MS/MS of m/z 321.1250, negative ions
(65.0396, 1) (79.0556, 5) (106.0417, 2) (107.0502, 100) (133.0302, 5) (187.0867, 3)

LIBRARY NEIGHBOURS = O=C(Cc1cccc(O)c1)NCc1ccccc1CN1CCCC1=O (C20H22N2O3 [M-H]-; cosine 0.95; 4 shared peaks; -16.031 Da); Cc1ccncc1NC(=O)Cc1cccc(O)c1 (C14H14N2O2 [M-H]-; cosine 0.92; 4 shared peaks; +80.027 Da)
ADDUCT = [M-H]-
FORMULA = C19H18N2O3
FRAGMENTS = 133.0302 C8H5O2-; 107.0502 C7H7O-; 79.0556 C6H7-
SMILES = Cc1coc(-c2ccc(C)c(NC(=O)Cc3cccc(O)c3)c2)n1
INSTRUMENT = Bruker timsTOF Pro 2
COLLISION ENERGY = 40 eV
CCS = 186.2
